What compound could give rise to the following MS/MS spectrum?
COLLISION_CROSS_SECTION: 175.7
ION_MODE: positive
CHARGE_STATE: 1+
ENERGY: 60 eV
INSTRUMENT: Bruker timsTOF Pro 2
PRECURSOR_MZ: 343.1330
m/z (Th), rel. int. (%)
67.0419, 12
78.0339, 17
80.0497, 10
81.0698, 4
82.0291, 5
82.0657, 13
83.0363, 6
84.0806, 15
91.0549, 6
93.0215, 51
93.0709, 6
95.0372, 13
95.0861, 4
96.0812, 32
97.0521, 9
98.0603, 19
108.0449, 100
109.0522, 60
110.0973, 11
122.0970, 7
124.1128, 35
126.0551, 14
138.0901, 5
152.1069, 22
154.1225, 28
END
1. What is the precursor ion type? [M+H]+
2. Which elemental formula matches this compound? C15H22N2O5S
3. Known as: 4-{1-[(5-methoxypyridin-3-yl)sulfonyl]piperidin-2-yl}butanoic acid
4. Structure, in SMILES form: COc1cncc(S(=O)(=O)N2CCCCC2CCCC(=O)O)c1
